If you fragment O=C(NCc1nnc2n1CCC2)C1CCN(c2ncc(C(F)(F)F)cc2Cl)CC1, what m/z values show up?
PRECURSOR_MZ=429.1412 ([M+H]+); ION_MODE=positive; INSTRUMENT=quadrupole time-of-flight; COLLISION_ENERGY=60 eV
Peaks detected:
(110.072 666)|(122.072 725)|(139.099 367)|(209.010 999)|(235.025 267)|(263.056 107)
Collision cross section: 191.8
